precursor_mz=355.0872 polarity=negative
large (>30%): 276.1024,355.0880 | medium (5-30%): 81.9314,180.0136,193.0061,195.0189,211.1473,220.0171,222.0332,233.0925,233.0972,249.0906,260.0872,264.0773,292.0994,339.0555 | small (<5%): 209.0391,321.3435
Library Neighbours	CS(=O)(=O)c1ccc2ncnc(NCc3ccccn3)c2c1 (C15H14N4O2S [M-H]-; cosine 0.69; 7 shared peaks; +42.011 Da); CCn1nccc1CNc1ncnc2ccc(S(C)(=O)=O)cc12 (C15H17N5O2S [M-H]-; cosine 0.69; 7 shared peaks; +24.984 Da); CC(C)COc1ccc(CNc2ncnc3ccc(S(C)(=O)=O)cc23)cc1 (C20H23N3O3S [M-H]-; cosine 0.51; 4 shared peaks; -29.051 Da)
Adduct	[M-H]-
Neutral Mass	356.0943
Candidate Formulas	C17H16N4O3S (+0.5 ppm), C25H12N2O (-1.4 ppm), C10H20ClF3N2O6 (-4.8 ppm), C12H22FN2O5PS (-7.4 ppm), C14H26Cl2N2S2 (+8.5 ppm); 114 CHNOPSFCl formulas within 10 ppm
Formula	C17H16N4O3S
Groups	amide, sulfone, benzene ring, pyrimidine
Smiles	CS(=O)(=O)c1ccc2ncnc(NCc3ccc(C(N)=O)cc3)c2c1
Instrument	Bruker timsTOF Pro 2
Collision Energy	40 eV
Ccs	194.3
